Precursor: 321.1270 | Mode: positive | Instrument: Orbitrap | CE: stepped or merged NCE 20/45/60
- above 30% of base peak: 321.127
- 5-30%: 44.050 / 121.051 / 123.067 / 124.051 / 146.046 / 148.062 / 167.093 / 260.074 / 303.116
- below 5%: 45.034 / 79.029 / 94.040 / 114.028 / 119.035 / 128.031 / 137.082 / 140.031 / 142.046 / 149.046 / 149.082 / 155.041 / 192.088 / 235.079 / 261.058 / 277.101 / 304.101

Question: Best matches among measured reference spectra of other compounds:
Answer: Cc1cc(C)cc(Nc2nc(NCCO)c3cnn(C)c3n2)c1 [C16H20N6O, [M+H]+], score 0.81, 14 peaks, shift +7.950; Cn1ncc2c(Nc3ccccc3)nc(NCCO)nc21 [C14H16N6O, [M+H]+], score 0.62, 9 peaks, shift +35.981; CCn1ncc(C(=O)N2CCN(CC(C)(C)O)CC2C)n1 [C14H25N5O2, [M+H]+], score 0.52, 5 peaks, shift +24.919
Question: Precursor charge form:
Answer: [M+H]+
Question: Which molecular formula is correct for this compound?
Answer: C14H14F2N6O
Question: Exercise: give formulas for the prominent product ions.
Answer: 303.116 C14H13F2N6+, 277.101 C12H11F2N6+, 260.074 C12H8F2N5+, 148.062 C6H6N5+, 146.046 C6H4N5+, 44.050 C2H6N+
Question: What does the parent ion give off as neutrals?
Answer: H2O (water) to 303.116
Question: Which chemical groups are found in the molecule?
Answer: alcohol, aniline nitrogen, benzene ring, pyrazole, pyrimidine, aryl fluoride
Question: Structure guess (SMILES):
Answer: Cn1ncc2c(NCCO)nc(Nc3ccc(F)c(F)c3)nc21
